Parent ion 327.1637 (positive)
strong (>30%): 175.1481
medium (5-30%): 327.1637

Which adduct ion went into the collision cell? [M+H]+. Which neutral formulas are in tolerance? C18H22N4S (-0.3 ppm), C13H25F2N2O3P (-2.0 ppm), C15H28F2OS2 (+4.5 ppm); 19 CHNOPSFCl formulas within 5 ppm. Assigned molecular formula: C18H22N4S. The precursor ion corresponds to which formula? C18H23N4S+. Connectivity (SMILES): Cc1cc(C(C)(C)C)cc(C)c1CSc1ncnc2nc[nH]c12. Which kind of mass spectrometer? Orbitrap ID-X. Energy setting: NCE 15.
